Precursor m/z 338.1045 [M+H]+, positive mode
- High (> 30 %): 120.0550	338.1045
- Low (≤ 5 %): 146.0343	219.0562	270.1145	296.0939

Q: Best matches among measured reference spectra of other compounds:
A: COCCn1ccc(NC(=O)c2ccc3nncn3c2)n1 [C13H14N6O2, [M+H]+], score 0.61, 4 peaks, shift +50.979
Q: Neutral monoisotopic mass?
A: 337.0975
Q: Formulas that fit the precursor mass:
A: C11H19F4NO4S (+0.4 ppm), C17H12FN5O2 (-0.8 ppm), C20H19NS2 (+4.0 ppm); 38 CHNOPSFCl formulas within 5 ppm
Q: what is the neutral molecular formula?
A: C17H12FN5O2
Q: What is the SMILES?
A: c1(Cc2nc(-c3ccccn3)no2)nnc(-c2ccc(C)c(F)c2)o1
Q: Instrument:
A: Orbitrap ID-X
Q: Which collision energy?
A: 20% (normalized)
